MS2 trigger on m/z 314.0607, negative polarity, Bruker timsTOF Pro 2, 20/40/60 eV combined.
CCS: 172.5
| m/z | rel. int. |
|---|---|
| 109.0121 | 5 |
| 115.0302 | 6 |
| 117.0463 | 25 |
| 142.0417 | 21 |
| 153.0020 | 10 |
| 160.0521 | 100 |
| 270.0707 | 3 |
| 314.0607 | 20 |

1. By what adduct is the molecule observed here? [M-H]-
2. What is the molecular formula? C15H13N3O3S
3. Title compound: 3-[(1H-indazol-7-yl)formamido]-3-(thiophen-2-yl)propanoic acid
4. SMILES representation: O=C(O)CC(NC(=O)c1cccc2cn[nH]c12)c1cccs1
